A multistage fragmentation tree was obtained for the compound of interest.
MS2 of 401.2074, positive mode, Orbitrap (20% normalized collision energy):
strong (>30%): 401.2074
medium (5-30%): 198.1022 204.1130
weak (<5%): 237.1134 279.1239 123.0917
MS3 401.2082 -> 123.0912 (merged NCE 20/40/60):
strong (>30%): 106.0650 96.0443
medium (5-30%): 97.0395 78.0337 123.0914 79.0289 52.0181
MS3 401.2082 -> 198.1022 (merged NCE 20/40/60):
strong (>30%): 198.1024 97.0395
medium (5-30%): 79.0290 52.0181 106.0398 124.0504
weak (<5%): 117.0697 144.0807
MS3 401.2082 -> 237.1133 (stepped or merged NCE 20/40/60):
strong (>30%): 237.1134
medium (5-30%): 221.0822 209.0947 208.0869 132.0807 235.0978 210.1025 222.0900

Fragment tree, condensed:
C23H25N6O+ -(C16H14N4O)-> C7H11N2+
C23H25N6O+ -(C9H12N2O)-> C14H13N4+
{"adduct": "[M+H]+", "formula": "C23H24N6O", "smiles": "c1(C)ccc(-c2nc3cnccn3c2NCCC(=O)NC(C)c2ccccn2)cc1"}
